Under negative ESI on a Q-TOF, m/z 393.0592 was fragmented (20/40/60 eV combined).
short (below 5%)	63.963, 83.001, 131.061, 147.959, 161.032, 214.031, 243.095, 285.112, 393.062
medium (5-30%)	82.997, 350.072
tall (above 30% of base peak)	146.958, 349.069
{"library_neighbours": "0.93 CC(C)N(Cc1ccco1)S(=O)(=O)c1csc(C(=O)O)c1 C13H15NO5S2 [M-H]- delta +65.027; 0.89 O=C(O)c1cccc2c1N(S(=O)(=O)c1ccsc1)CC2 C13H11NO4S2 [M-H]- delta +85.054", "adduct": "[M-H]-", "formula": "C17H18N2O5S2", "fragments": "349.069 C16H17N2O3S2-, 146.958 C4H3O2S2-, 82.997 C4H3S-", "rdbe": "10", "groups": "carboxylic acid, amide, aniline nitrogen, sulfonamide, benzene ring, pyrrolidine, thiophene", "smiles": "Cc1cccc(C(=O)N2CCCC2)c1NS(=O)(=O)c1csc(C(=O)O)c1"}
